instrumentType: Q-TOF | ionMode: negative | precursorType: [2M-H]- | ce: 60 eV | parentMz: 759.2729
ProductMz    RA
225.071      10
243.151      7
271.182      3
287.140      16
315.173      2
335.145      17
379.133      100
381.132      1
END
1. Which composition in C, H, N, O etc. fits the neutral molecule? C18H24N2O5S
2. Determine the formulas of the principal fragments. 379.133 C18H23N2O5S-, 287.140 C16H19N2O3-, 243.151 C15H19N2O-, 225.071 C10H13N2O2S-
3. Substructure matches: carboxylic acid; amide; aniline nitrogen; sulfonamide; benzene ring
4. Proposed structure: Cc1ccc(NC(=O)C2CCCC(C(=O)O)C2)cc1N1CCCS1(=O)=O
